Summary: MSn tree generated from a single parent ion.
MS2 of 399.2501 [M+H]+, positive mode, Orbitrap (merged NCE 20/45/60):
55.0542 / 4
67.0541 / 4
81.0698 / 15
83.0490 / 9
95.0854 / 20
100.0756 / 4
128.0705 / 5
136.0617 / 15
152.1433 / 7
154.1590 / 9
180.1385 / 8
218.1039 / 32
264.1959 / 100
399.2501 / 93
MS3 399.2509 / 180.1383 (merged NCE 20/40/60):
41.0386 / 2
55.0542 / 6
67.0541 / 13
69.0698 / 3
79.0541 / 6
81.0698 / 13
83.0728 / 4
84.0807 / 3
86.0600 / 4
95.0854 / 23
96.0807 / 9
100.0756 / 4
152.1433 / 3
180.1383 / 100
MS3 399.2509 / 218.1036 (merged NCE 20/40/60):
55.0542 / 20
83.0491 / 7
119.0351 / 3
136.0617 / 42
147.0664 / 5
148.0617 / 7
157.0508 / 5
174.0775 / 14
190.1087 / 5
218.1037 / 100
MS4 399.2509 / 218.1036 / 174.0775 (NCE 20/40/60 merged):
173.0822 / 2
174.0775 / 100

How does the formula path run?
C21H31N6O2+, minus C10H13N5O gives C11H18NO+
C21H31N6O2+, minus C11H19NO gives C10H12N5O+, minus C2H4O gives C8H8N5+
Question: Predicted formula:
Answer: C21H30N6O2
Question: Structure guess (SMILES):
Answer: Nc1ncnc2c1ncn2CC1CCC(C(=O)N2CCCC3(CCCCC3)C2)O1
Question: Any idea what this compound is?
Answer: rac-9-{[(2R,5S)-5-{2-azaspiro[5.5]undecane-2-carbonyl}oxolan-2-yl]methyl}-9H-purin-6-amine
